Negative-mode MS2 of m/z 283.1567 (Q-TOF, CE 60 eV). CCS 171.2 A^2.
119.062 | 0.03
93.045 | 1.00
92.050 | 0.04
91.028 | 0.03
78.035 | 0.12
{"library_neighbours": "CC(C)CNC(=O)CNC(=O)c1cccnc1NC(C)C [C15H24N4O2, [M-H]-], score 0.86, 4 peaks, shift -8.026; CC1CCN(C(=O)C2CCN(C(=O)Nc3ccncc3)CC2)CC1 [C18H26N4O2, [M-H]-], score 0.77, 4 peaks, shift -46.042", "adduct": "[M-H]-", "formula": "C16H20N4O", "fragments": "93.045 C5H5N2-; 92.050 C6H6N-; 78.035 C5H4N-", "smiles": "CC(C)Nc1ncccc1C(=O)NC(C)c1ccncc1"}
